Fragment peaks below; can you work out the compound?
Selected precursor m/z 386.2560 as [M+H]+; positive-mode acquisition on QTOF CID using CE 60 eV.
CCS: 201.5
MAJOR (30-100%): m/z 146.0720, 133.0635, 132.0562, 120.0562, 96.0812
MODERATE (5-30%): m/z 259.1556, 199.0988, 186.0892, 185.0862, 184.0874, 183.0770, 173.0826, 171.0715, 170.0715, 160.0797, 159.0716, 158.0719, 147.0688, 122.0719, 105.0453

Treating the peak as [M+H]+ leaves a neutral of 386.2560 - 1.0073 = 385.2487 Da.
10 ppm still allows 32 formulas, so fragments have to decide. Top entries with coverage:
C21H31N5O2 +2.5 ppm, 90%
C16H29F2N9 -6.9 ppm, 83%
C19H30F3N5 +8.8 ppm, 75%
Of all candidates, C21H31N5O2 explains the product ions best (+2.5 ppm, RDBE 9).
Working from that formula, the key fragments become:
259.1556 C14H19N4O+, loss of C7H13NO
199.0988 C11H11N4+, loss of C10H21NO2
184.0874 C11H10N3+, loss of C10H22N2O2
173.0826 C9H9N4+, loss of C12H23NO2
170.0715 C10H8N3+, loss of C11H24N2O2
132.0562 C7H6N3+, loss of C14H26N2O2
96.0812 C6H10N+, loss of C15H22N4O2
Observed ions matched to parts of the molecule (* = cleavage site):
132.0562 *c1nc2cccnc2nc1*
The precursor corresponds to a C21H31N5O2 species with structure COCC1CCN(c2nc3cccnc3nc2N2CCC(COC)CC2)CC1.
